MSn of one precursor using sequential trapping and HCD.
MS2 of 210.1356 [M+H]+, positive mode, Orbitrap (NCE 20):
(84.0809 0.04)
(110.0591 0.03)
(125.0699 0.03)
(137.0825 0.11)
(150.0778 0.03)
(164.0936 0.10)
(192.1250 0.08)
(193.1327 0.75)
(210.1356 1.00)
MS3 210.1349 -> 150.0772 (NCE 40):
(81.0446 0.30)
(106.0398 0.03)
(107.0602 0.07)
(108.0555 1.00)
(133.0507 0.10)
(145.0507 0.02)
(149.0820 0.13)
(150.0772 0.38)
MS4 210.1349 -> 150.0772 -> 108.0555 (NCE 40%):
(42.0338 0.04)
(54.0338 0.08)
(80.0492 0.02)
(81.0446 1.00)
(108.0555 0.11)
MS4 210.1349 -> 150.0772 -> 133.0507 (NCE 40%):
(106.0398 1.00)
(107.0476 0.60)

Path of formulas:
C9H16N5O+ -(C3H8O)-> C6H8N5+ -(CH2N2)-> C5H6N3+
C9H16N5O+ -(C3H8O)-> C6H8N5+ -(H3N)-> C6H5N4+
Question: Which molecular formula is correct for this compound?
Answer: C9H15N5O
Question: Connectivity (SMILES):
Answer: N=c1nc(N2CCCCC2)cc(N)n1O
Question: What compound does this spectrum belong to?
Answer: minoxidil
